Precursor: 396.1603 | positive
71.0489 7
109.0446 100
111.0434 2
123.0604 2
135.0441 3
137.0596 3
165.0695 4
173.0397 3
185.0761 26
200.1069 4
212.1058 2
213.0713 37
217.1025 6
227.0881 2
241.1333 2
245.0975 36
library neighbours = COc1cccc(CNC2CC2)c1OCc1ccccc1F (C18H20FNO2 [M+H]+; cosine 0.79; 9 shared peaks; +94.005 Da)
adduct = [M+H]+
candidate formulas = C23H22FNO4 (-0.7 ppm), C16H28ClFN3O3P (-2.7 ppm), C18H31ClFNOS2 (+2.7 ppm); 57 CHNOPSFCl formulas within 5 ppm
formula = C23H22FNO4
fragments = 245.0975 C15H14FO2+, 217.1025 C14H14FO+, 213.0713 C14H10FO+, 185.0761 C13H10F+, 109.0446 C7H6F+
diagnostic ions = 109.0446 = fluorobenzyl
smiles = COc1cccc(CNCc2ccc(C(=O)O)cc2)c1OCc1ccccc1F
instrument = Orbitrap ID-X
collision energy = NCE 30%
